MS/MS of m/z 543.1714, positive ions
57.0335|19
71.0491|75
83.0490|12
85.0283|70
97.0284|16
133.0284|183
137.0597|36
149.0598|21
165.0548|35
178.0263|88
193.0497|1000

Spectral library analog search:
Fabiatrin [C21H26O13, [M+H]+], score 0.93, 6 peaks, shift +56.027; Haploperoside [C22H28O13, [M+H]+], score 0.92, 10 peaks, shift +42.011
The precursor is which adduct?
[M+H]+
Chemical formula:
C24H30O14
Structural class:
Phenylpropanoids and polyketides > Coumarins and derivatives > Coumarin glycosides
Key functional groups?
ester; alcohol; methoxy; glycoside; benzene ring
What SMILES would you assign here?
COc1cc2ccc(=O)oc2cc1OC1OC(COC2OC(C)C(O)C(O)C2O)C(O)C(OC(C)=O)C1O
Instrument:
Orbitrap ID-X
Collision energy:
NCE 60
